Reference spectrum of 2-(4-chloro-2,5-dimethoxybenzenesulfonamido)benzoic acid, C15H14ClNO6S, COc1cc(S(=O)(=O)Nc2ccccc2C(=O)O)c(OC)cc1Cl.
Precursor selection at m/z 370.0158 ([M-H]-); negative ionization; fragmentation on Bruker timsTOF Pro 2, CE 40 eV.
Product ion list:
{326.0275, 8.2} (C14H13ClNO4S-)
{295.9799, 7.0} (C12H7ClNO4S-)
{278.9768, 6.4}
{232.0172, 100.0}
{231.0093, 8.8}
{215.0150, 15.5}
{196.0404, 16.6}
{170.9855, 22.0}
{154.9907, 23.0} (C7H4ClO2-)
{125.9883, 6.8}
{92.0511, 22.3} (C6H6N-)
